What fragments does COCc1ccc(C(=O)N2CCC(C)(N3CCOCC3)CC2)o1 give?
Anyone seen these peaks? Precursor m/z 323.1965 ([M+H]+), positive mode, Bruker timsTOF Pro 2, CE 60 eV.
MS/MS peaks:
30-100%: 139.0395,111.0445
5-30%: 108.0446,108.0209,88.0762,83.0496,81.0340
0-5%: 136.0397,124.0401,100.0762,81.0703,80.0260,79.0547,79.0178,70.0658,68.0259
